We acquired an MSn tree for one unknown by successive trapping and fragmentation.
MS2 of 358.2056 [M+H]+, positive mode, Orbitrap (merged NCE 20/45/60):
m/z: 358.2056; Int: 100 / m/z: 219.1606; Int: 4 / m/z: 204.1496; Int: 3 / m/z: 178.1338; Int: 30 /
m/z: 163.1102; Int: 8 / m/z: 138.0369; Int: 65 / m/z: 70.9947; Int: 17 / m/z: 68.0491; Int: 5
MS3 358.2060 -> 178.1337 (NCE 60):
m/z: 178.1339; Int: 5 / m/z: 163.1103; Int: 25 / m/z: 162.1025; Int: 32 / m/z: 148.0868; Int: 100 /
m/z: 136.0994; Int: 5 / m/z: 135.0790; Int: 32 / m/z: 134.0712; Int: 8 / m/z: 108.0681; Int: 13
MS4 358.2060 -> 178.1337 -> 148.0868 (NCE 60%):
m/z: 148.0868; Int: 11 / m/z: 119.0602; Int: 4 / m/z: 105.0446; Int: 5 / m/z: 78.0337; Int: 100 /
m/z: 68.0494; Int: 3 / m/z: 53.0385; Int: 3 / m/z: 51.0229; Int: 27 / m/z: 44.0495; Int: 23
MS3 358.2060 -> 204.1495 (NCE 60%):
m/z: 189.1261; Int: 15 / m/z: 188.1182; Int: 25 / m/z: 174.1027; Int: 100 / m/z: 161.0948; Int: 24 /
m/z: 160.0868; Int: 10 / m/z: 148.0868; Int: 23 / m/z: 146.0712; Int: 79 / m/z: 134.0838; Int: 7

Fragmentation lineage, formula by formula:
C19H28N5S+ -(C9H12N2S)-> C10H16N3+ -(C2H6)-> C8H10N3+
C19H28N5S+ -(C7H10N2S)-> C12H18N3+
Question: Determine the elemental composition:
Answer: C19H27N5S
Question: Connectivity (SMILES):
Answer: CC(C)(C)c1cc(N2CCN(Cc3csc(C4CC4)n3)CC2)ncn1
